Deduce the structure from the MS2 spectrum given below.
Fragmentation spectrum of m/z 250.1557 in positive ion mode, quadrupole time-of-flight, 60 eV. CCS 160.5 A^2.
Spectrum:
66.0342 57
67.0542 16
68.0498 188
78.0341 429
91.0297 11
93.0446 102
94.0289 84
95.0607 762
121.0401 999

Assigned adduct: [M+H]+. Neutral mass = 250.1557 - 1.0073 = 249.1484 Da.
The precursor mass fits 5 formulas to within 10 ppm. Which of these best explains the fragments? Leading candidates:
C10H20FN3O3 -1.8 ppm, 8%
C13H19N3O2 +2.8 ppm, 100%
C11H24NO3P -3.8 ppm, 78%
C12H24ClNO2 -4.5 ppm, 42%
C8H20ClN7 +6.2 ppm, 49%
Fragment-based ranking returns C13H19N3O2; error = +2.8 ppm, RDBE = 6.
So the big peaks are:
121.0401 C6H5N2O+, loss of C7H15NO
95.0607 C5H7N2+, loss of C8H13NO2
94.0289 C5H4NO+, loss of C8H16N2O
93.0446 C5H5N2+, loss of C8H15NO2
78.0341 C5H4N+, loss of C8H16N2O2
68.0498 C4H6N+, loss of C9H14N2O2
66.0342 C4H4N+, loss of C9H16N2O2
Substructure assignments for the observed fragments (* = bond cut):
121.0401 *C(=O)Nc1cccnc1
95.0607 *Nc1cccnc1
93.0446 *Nc1cccnc1
78.0341 *c1cccnc1
Output: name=3-[2-(hydroxymethyl)-2-methylcyclopentyl]-1-(pyridin-3-yl)urea; formula=C13H19N3O2; smiles=CC1(CO)CCCC1NC(=O)Nc1cccnc1
